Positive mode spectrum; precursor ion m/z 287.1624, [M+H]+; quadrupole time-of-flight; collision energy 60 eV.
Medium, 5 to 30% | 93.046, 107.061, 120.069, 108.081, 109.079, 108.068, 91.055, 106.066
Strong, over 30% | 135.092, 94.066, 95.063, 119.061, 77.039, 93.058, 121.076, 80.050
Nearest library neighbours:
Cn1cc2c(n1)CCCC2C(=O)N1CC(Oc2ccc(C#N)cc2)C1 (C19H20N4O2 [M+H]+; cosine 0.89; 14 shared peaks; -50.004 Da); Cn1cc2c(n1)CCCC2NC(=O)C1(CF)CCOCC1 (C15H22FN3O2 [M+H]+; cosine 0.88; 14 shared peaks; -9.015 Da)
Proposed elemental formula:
C14H18N6O
Functional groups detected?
amide; pyrazole
In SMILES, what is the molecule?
Cn1cc2c(n1)CCCC2NC(=O)c1cn(C2CC2)nn1
